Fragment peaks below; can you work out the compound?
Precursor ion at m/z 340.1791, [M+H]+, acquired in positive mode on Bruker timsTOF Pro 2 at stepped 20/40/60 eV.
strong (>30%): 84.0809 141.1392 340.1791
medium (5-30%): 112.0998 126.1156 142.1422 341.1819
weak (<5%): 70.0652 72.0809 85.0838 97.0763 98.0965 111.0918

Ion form [M+H]+; neutral M computed as 340.1791 - 1.0073 = 339.1718.
formula_candidates=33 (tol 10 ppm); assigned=C17H26ClN3O2; error=+1.4 ppm; rdbe=6
The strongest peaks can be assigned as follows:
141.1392 C8H17N2+, loss of C9H10ClNO2
126.1156 C7H14N2+, loss of C10H13ClNO2
112.0998 C6H12N2+, loss of C11H15ClNO2
97.0763 C5H9N2+, loss of C12H18ClNO2
84.0809 C5H10N+, loss of C12H17ClN2O2
Explained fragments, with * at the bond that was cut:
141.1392 *C(C)N1CCN(CC)CC1
112.0998 *N1CCN(CC)CC1
97.0763 *CN1CCN(*)CC1
Candidate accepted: CCN1CCN(C(C)C(=O)Nc2cc(C)c(Cl)cc2OC)CC1, C17H26ClN3O2.
